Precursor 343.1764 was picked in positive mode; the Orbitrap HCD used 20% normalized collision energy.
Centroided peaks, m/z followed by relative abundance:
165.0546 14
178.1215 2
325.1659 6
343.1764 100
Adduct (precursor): [M+H]+. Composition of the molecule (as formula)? C18H22N4O3. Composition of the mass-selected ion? C18H23N4O3+. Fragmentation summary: 325.1659 C18H21N4O2+, 165.0546 C9H9O3+. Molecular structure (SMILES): COc1cc(OC)cc(C(=O)NCc2ccnc(N3CCCC3)n2)c1.
